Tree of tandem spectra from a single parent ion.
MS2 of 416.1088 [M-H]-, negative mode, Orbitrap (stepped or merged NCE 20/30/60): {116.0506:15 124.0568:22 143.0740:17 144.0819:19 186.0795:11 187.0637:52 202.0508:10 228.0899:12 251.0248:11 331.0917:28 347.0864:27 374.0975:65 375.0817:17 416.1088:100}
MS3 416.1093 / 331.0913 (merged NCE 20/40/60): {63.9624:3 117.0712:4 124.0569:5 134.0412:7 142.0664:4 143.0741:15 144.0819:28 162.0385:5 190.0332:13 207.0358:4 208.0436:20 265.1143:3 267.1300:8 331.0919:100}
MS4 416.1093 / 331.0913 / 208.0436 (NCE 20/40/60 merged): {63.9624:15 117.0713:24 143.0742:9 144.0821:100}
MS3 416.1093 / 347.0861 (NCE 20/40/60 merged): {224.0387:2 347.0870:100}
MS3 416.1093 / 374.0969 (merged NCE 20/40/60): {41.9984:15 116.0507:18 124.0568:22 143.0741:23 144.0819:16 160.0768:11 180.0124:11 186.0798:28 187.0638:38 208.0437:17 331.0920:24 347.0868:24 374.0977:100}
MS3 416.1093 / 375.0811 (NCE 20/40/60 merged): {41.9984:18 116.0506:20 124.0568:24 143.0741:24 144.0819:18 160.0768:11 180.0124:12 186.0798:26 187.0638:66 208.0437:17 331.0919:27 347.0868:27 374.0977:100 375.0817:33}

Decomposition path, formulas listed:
C20H19FN3O4S-, minus C2H2O gives C18H17FN3O3S-
C20H19FN3O4S-, minus C2H3N gives C18H16FN2O4S-
So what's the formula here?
C20H20FN3O4S
Propose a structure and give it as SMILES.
CC(=O)Nc1onc(C)c1-c1ccc(C)c(S(=O)(=O)Nc2ccc(F)cc2C)c1
Name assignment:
N-(4-{3-[(4-FLUORO-2-METHYLPHENYL)SULFAMOYL]-4-METHYLPHENYL}-3-METHYL-1,2-OXAZOL-5-YL)ACETAMIDE
